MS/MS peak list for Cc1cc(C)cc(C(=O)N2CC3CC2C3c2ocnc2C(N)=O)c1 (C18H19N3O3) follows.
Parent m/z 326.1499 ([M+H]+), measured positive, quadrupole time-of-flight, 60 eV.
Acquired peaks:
77.0389 286
79.0544 318
103.0543 265
105.0701 999
133.0652 219
CCS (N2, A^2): 172.7
